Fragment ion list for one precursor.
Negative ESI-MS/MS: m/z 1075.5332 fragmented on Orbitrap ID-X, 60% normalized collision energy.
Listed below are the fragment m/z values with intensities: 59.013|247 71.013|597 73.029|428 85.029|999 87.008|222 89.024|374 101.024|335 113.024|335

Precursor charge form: [M+HCOO]-
What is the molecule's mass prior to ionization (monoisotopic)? 1030.5349
Formula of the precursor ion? C52H83O23-
Can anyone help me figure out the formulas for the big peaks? 113.024 C5H5O3-; 89.024 C3H5O3-; 85.029 C4H5O2-; 73.029 C3H5O2-; 71.013 C3H3O2-
What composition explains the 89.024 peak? C3H5O3-
Which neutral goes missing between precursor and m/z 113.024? C47H78O20
Telltale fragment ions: 113.024 = hexuronic-acid or hexose ring fragment; 59.013 = acetate or sugar cross-ring ion
What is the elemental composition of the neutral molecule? C51H82O21
Equivalents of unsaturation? 11
State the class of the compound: Steroidal glycosides
Which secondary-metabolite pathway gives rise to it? Terpenoids; Steroids
Functional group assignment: alcohol, glycoside, steroid-type tetracycle
Structure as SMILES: CC1CCC2(OC1)OC1CC3C4CC=C5CC(OC6OC(CO)C(OC7OC(C)C(OC8OC(C)C(O)C(O)C8O)C(O)C7O)C(O)C6OC6OC(C)C(O)C(O)C6O)CCC5(C)C4CCC3(C)C1(O)C2C
Name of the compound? Chonglou Saponin VII
Where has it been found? Paris polyphylla, Trachycarpus wagnerianus and others
